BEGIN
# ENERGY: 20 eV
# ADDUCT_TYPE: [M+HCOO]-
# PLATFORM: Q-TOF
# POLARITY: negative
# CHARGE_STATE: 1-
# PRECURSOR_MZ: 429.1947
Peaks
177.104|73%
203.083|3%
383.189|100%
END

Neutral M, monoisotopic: 384.1962
Elemental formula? C21H25FN4O2
Putative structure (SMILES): CC(NC(=O)NC1CCN(c2ccccc2F)C1)C(=O)NCc1ccccc1
